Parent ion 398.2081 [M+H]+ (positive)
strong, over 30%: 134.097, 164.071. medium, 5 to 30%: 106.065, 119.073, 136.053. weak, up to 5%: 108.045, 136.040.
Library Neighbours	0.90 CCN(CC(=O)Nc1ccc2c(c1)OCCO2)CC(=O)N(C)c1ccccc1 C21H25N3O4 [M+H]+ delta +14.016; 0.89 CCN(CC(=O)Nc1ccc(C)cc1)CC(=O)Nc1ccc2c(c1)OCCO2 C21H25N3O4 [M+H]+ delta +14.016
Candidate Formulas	C15H33ClN5O3P (-0.3 ppm), C13H29FN7O4P (+1.4 ppm), C22H27N3O4 (+1.7 ppm); 72 CHNOPSFCl formulas within 10 ppm
Formula	C22H27N3O4
Fragments	164.071 C9H10NO2+; 136.053 C6H6N3O+; 134.097 C9H12N+; 119.073 C8H9N+; 106.065 C7H8N+
Smiles	CCc1ccc(NC(=O)CN(CC)CC(=O)Nc2ccc3c(c2)OCCO3)cc1
Instrument	Bruker timsTOF Pro 2
Collision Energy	60 eV
Ccs	205.6
